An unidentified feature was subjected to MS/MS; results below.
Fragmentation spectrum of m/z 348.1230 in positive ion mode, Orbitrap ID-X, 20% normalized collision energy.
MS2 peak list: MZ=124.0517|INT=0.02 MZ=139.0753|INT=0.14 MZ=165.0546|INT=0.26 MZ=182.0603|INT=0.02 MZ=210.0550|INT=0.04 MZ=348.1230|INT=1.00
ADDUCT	[M+H]+
FORMULA	C21H17NO4
SMILES	COc1cc(OC)cc(C(=O)Nc2ccc3c(c2)oc2ccccc23)c1
NAME	N-dibenzofuran-3-yl-3,5-dimethoxybenzamide
